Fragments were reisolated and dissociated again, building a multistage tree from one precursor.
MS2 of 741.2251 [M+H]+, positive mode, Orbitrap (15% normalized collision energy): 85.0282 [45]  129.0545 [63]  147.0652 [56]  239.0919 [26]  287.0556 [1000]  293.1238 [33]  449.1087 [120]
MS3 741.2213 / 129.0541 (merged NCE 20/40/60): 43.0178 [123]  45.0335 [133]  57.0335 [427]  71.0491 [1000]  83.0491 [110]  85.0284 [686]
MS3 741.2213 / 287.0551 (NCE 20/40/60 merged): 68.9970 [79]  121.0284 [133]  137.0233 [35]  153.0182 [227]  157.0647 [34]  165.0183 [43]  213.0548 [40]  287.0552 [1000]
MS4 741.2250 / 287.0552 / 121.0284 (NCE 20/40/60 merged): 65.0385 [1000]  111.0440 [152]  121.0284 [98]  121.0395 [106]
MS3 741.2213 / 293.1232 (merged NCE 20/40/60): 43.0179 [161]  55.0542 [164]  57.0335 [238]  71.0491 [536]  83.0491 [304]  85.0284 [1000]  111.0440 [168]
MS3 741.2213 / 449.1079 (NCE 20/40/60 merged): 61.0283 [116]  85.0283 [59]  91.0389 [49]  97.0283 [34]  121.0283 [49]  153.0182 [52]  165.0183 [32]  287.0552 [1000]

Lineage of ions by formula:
C33H41O19+, minus C27H32O16 gives C6H9O3+
C33H41O19+, minus C18H30O13 gives C15H11O6+, minus C8H6O4 gives C7H5O2+
C33H41O19+, minus C21H20O11 gives C12H21O8+
C33H41O19+, minus C12H20O8 gives C21H21O11+
Which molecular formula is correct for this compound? C33H40O19. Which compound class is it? Flavonoid glycosides. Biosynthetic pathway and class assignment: Shikimates and Phenylpropanoids; Flavonoids; Flavonols. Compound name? Clitorin. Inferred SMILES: CC1OC(OCC2OC(Oc3c(-c4ccc(O)cc4)oc4cc(O)cc(O)c4c3=O)C(OC3OC(C)C(O)C(O)C3O)C(O)C2O)C(O)C(O)C1O.
